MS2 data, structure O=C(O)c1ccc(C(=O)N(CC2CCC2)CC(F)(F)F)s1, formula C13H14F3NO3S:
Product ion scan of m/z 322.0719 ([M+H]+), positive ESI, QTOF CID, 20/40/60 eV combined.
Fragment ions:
big peaks, > 30 %	154.9807 [C6H3O3S+] 254.0103 [C8H7F3NO3S+]
mid-size peaks, 5–30 %	85.0118 106.0109 [C3H2F2NO+] 110.9909 129.0015 234.0038 [C8H6F2NO3S+] 322.0733 [C13H15F3NO3S+]
small peaks, ≤ 5 %	82.9961 235.9999 [C8H5F3NO2S+]
